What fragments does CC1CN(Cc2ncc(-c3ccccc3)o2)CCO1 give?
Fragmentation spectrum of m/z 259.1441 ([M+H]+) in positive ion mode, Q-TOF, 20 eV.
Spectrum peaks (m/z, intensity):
ABUNDANT [above 30% of base peak]: m/z 114.0917 [C6H12NO+], 158.0608 [C10H8NO+]
LESS ABUNDANT [5-30%]: m/z 103.0541, 259.1448 [C15H19N2O2+]
